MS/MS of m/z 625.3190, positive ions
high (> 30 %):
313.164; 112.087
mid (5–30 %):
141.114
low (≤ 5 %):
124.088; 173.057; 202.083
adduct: [2M+H]+
formula: C15H19F3N4
fragments: 313.164 C15H20F3N4+; 141.114 C6H13N4+; 112.087 C5H10N3+
smiles: CCc1nnc(CNC(C)c2ccccc2C(F)(F)F)n1C
name: [(5-ethyl-4-methyl-4H-1,2,4-triazol-3-yl)methyl]({1-[2-(trifluoromethyl)phenyl]ethyl})amine
instrument: Bruker timsTOF Pro 2
collision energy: 40 eV
ccs: 235.7
